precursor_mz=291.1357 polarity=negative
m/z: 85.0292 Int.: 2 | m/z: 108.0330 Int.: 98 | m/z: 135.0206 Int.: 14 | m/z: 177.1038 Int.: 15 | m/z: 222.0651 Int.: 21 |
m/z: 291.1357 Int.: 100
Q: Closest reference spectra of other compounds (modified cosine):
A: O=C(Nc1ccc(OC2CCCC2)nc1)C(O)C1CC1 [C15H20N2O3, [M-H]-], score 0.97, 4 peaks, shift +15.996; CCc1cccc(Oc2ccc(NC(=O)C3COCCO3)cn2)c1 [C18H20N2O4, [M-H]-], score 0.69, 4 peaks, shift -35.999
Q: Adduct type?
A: [M-H]-
Q: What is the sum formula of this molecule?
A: C15H20N2O4
Q: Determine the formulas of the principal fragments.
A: 222.0651 C10H10N2O4-; 177.1038 C10H13N2O-; 135.0206 C6H3N2O2-; 108.0330 C5H4N2O-
Q: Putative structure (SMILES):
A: O=C(Nc1ccc(OC2CCCC2)nc1)C1(O)CCOC1
Q: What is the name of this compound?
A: N-[6-(cyclopentyloxy)pyridin-3-yl]-3-hydroxyoxolane-3-carboxamide
Q: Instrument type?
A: Bruker timsTOF Pro 2
Q: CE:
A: 20/40/60 eV combined
Q: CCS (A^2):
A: 178.6
